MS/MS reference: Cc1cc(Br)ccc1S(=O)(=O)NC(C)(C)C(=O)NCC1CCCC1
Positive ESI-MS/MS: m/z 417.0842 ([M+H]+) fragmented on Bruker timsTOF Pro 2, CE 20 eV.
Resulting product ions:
**Strong (> 30 %)** 140.1439 168.1391 289.9844 417.0849
**Medium (5–30 %)** 100.1124 216.9320 232.9277
